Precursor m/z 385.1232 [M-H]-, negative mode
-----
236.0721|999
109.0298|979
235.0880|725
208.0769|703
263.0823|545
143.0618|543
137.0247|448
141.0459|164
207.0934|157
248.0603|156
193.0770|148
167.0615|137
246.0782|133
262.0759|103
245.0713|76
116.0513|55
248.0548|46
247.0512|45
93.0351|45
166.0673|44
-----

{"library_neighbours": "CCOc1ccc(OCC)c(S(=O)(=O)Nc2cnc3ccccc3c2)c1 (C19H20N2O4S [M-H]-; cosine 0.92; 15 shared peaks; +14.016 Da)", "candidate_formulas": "C20H22N2O4S (+1.2 ppm), C14H28Cl2N4O2S (-1.4 ppm), C19H27ClO4S (-3.6 ppm), C17H21ClF2N4O2 (-4.2 ppm), C20H19FN2O5 (+6.9 ppm); 139 CHNOPSFCl formulas within 10 ppm", "formula": "C20H22N2O4S", "smiles": "CCOc1cc(S(=O)(=O)Nc2cnc3ccccc3c2)c(OCC)cc1C", "name": "2,5-diethoxy-4-methyl-N-(quinolin-3-yl)benzene-1-sulfonamide", "instrument": "Bruker timsTOF Pro 2", "collision_energy": "60 eV", "ccs": "191.6"}
